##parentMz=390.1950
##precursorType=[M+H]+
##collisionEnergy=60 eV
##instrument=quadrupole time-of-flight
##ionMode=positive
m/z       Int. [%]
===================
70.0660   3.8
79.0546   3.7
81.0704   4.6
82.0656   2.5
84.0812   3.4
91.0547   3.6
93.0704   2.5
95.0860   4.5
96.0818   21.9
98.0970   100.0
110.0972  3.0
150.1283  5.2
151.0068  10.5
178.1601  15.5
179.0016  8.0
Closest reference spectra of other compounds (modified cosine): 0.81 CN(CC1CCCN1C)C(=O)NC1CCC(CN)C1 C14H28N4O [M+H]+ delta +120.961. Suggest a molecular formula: C21H28ClN3O2. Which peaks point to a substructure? 84.0812 = tetrahydropyridinium (piperidine type). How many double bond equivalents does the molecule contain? 9. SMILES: N#Cc1ccc(NC(=O)CCN2CCCCC2C2CCCCC2O)cc1Cl. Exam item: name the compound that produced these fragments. N-(3-chloro-4-cyanophenyl)-3-[2-(2-hydroxycyclohexyl)piperidin-1-yl]propanamide.
